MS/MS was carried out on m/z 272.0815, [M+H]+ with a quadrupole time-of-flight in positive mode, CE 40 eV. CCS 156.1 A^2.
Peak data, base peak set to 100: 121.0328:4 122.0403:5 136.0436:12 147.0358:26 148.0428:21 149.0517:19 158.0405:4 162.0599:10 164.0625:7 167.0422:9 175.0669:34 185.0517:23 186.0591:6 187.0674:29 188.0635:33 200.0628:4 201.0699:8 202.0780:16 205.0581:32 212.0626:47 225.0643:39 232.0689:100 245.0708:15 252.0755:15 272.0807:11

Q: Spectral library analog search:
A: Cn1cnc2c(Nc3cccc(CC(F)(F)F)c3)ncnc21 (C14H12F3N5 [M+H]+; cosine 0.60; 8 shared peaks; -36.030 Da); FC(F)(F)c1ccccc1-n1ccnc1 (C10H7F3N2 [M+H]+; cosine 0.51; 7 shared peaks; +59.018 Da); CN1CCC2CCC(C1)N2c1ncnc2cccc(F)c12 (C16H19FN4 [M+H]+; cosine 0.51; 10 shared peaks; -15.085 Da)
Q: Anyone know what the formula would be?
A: C12H9F4N3
Q: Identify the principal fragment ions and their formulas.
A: 232.0689 C12H8F2N3+, 212.0626 C12H7FN3+, 175.0669 C10H8FN2+
Q: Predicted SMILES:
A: Fc1ccc2ncnc(NC3CC3C(F)(F)F)c2c1
Q: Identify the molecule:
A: 6-fluoro-N-[(1R,2R)-2-(trifluoromethyl)cyclopropyl]quinazolin-4-amine
